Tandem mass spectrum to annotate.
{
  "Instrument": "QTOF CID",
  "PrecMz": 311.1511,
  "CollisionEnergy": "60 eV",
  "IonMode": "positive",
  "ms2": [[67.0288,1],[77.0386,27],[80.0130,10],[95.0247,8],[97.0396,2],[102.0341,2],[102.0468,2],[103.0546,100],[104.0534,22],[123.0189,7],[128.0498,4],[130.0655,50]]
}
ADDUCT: [M+H]+
FORMULA: C17H18N4O2
SMILES: CCCn1nc(C(=O)NC(C)c2ccc(C#N)cc2)ccc1=O
NAME: N-[1-(4-cyanophenyl)ethyl]-6-oxo-1-propyl-1,6-dihydropyridazine-3-carboxamide
